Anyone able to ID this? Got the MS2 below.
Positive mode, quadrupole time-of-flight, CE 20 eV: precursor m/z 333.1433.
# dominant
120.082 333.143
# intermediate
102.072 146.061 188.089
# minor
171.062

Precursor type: [M+H]+. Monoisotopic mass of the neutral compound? 332.1348. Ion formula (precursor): C15H20F3N2O3+. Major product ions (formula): 146.061 C6H9FNO2+; 120.082 C5H11FNO+; 102.072 C5H9FN+. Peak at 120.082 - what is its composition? C5H11FNO+. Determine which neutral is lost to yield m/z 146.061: C9H11F2NO. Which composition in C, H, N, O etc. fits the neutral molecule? C15H19F3N2O3. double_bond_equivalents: 6. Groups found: alcohol, urea, benzene ring, pyrrolidine, aryl fluoride. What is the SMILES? CC(COc1ccc(F)cc1F)NC(=O)N1CC(F)CC1CO.
